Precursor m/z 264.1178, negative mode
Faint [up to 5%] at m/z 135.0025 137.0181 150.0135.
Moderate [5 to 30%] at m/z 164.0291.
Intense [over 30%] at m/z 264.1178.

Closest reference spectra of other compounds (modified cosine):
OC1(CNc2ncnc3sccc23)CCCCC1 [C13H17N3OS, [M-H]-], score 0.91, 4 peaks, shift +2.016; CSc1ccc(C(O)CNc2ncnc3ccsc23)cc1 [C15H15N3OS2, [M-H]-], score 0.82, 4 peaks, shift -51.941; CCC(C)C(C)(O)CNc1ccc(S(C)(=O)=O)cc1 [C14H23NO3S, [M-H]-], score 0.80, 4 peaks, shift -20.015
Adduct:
[M-H]-
Formula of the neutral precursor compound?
C13H19N3OS
Structure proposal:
CC(C)(C)CC(O)CNc1ncnc2ccsc12
Which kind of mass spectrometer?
Orbitrap ID-X
CE:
NCE 20
